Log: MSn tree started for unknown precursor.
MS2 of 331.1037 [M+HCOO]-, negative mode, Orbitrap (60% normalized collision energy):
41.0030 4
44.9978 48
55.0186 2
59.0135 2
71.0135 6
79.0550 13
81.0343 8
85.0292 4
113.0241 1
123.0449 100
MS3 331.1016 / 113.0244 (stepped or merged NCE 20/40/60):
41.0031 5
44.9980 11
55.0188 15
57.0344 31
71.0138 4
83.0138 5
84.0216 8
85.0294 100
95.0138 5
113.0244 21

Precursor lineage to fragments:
C14H19O9-, minus C9H14O6 gives C5H5O3-
Determine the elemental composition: C13H18O7. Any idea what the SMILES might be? c1(C)cc(O)cc(OC2OC(CO)C(O)C(O)C2O)c1. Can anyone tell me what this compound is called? Orcinol glucoside. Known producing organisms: Molineria capitulata, Helichrysum arenarium, Curculigo orchioides, Curculigo breviscapa.
